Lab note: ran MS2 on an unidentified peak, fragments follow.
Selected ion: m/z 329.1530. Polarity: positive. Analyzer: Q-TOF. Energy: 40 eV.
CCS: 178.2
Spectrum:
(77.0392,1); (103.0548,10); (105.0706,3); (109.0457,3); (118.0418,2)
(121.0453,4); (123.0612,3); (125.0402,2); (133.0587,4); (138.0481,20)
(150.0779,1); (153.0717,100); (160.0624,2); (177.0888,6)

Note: [M+H]+ assumed; M = 329.1530 - 1.0073 = 328.1457 Da.
formula_candidates=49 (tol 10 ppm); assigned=C16H17FN6O; error=+2.9 ppm; rdbe=11
Assign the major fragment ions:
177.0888 C7H9N6+, loss of C9H9FO
153.0717 C9H10FO+, loss of C7H8N6
121.0453 C8H6F+, loss of C8H12N6O
Fragment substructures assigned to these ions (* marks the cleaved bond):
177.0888 *Nc1ncnc(-n2cccn2)c1N
153.0717 *C(C)c1ccc(OC)c(F)c1
121.0453 *c1ccc(C(*)C)cc1F
Structure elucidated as COc1ccc(C(C)Nc2ncnc(-n3cccn3)c2N)cc1F; its formula is C16H17FN6O.
